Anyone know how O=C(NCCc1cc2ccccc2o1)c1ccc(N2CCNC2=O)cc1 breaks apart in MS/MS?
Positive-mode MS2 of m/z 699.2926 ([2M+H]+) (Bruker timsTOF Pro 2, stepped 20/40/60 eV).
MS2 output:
**MAJOR** 189.066	206.093	350.151
**MODERATE** 145.065	163.087
